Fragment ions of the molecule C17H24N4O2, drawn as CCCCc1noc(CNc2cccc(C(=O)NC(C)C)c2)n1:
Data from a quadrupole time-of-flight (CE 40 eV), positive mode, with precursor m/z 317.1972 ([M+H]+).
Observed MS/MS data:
strong (>30%): 191.119 [C11H15N2O+] 149.071 [C8H9N2O+] 106.065 [C7H8N+]
medium (5-30%): 132.045 [C8H6NO+] 131.061 [C8H7N2+] 104.050 [C7H6N+]
weak (<5%): 120.044 [C7H6NO+] 99.092 [C5H11N2+] 94.065 [C6H8N+] 79.054 [C6H7+] 77.039 [C6H5+]
Collision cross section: 176.5
